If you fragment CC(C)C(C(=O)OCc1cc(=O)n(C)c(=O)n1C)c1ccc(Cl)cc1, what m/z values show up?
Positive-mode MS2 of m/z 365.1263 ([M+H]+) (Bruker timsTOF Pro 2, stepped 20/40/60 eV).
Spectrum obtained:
365.127 | 100 = C18H22ClN2O4+ / 125.016 | 65 = C7H6Cl+ / 125.071 | 46 = C6H9N2O+ / 171.077 | 29 = C7H11N2O3+ / 154.074 | 12 = C7H10N2O2+ / 167.063 | 9 = C10H12Cl+ / 170.068 | 6 = C7H10N2O3+ / 319.121 | 5 = C17H20ClN2O2+ / 139.031 | 5 = C8H8Cl+ / 155.046 | 4 = C6H7N2O3+
